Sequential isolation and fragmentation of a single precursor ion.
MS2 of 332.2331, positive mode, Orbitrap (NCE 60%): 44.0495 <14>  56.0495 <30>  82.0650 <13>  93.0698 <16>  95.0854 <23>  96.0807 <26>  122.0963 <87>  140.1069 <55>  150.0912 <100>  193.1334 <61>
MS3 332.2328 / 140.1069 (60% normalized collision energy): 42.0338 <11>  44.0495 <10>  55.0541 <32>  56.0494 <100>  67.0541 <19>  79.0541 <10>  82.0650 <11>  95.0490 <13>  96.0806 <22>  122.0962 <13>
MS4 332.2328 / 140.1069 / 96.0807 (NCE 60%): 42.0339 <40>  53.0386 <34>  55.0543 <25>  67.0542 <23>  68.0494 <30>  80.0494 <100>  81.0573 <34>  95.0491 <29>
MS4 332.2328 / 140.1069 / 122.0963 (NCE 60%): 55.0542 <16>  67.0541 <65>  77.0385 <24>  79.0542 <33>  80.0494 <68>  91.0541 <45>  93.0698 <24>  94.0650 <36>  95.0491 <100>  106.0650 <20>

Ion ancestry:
C19H30N3O2+, minus C11H16N2O gives C8H14NO+, minus C2H4O gives C6H10N+
C19H30N3O2+, minus C11H16N2O gives C8H14NO+, minus H2O gives C8H12N+
{"adduct": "[M+H]+", "formula": "C19H29N3O2", "smiles": "COc1cccc(N2CCN(C(=O)CCC3CCNCC3)CC2)c1"}
